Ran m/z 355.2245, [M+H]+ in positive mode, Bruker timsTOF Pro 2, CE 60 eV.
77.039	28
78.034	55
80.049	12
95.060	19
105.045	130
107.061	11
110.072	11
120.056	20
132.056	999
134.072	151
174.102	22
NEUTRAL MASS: 354.2168
CANDIDATE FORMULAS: C17H35ClO5 (-0.2 ppm), C19H26N6O (+1.2 ppm), C19H34N2S2 (+2.5 ppm), C15H34N2O5S (-4.6 ppm), C14H32FN4O3P (-6.7 ppm); 36 CHNOPSFCl formulas within 10 ppm
FORMULA: C19H26N6O
PRECURSOR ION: C19H27N6O+
FRAGMENTS: 134.072 C7H8N3+; 132.056 C7H6N3+; 105.045 C6H5N2+
GROUPS: secondary amine; pyridine; pyrazole
SMILES: c1nn(C(C)C)c2ncc(CNC3CCCOC3c3cnn(C)c3)cc12
